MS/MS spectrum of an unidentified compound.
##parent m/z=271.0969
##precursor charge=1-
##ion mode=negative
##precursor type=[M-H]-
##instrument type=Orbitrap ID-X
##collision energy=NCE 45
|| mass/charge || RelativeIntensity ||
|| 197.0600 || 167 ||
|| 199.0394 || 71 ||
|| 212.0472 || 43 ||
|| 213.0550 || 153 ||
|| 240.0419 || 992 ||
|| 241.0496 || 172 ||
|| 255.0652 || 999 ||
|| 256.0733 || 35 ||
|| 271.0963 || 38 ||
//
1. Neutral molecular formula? C16H16O4
2. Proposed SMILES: COc1cc(C=Cc2ccc(O)c(O)c2)cc(OC)c1
3. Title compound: 3'-Hydroxypterostilbene
4. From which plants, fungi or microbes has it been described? Sphaerophysa salsula
